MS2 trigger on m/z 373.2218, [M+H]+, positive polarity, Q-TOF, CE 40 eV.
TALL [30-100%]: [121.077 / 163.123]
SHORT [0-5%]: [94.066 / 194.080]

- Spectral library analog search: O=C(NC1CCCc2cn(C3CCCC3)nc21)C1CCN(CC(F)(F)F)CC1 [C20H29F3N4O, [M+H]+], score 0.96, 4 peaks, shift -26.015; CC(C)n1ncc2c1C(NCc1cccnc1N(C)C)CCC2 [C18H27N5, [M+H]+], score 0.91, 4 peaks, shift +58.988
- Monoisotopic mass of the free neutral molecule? 372.2137
- Top-ranked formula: C18H27F3N4O
- Which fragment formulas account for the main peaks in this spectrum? 194.080 C8H11F3NO+; 163.123 C10H15N2+
- Annotated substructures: amide; tertiary amine; piperidine; pyrazole; trifluoromethyl
- 2D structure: CC(C)n1cc2c(n1)C(NC(=O)C1CCN(CC(F)(F)F)CC1)CCC2
